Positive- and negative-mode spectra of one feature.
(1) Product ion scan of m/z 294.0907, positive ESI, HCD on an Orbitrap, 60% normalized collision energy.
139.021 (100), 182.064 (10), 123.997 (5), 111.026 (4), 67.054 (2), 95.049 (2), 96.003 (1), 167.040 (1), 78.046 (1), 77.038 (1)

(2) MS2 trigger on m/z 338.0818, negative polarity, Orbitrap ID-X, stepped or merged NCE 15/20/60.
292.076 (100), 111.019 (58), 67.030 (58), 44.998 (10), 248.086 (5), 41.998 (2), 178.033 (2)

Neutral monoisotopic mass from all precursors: 293.0834 from 294.0907 as [M+H]+; 293.0836 from 338.0818 as [M+HCOO]-.
1. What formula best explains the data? C13H15N3O3S
2. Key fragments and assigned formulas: from the [M+HCOO]- precursor, 292.076 C13H14N3O3S-, 248.086 C12H14N3OS-, 111.019 C4H3N2O2-, 67.030 C3H3N2-, 44.998 CHO2-
3. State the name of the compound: 1-{2-[(5-ethylthiophen-2-yl)formamido]ethyl}-1H-imidazole-4-carboxylic acid
4. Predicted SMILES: C(C)c1ccc(C(=O)NCCn2cnc(C(=O)O)c2)s1
